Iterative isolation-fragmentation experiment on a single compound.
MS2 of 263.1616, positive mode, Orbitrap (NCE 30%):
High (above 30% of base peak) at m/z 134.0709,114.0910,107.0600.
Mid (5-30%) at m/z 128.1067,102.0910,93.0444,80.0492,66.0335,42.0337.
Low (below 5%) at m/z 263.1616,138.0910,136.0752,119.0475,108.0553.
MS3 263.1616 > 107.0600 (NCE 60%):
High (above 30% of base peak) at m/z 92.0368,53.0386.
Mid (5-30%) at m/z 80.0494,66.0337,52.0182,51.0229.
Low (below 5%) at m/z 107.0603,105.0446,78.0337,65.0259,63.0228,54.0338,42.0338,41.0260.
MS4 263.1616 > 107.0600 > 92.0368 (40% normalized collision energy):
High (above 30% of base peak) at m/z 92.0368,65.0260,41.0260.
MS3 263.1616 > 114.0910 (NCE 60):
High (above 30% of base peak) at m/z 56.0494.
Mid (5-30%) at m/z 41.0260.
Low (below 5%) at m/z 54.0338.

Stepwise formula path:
C12H19N6O+ -(C6H7N5)-> C6H12NO+
What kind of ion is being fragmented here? [M+H]+
Q: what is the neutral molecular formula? C12H18N6O
Which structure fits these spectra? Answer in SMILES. CC1COCCN1Cc1cn(-c2cnn(C)c2)nn1
